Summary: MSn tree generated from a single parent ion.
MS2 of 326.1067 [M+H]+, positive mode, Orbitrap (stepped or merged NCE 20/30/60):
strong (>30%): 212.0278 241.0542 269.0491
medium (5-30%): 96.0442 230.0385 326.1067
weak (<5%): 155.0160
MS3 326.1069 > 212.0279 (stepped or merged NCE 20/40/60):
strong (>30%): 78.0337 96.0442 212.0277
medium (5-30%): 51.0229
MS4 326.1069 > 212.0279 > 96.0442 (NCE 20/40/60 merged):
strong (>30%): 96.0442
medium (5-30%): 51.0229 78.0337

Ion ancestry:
C16H16N5OS+ -(C5H10N2O)-> C11H6N3S+
- Which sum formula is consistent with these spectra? C16H15N5OS
- SMILES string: O=C(CNc1nc(-c2ccccn2)nc2sccc12)NC1CC1
